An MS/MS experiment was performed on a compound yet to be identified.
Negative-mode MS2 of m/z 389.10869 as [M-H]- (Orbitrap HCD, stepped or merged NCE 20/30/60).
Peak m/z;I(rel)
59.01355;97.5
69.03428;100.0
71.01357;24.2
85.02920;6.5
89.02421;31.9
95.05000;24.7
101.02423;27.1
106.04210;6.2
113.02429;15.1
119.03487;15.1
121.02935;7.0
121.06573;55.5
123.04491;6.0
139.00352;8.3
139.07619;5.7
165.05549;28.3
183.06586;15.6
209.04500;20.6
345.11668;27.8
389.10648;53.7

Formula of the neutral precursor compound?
C16H22O11
Predicted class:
Prenol lipids / Terpene glycosides
Proposed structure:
C=CC1C(OC2OC(CO)C(O)C(O)C2O)OC=C(C(=O)O)C1CC(=O)O
Compound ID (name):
Secologanoside
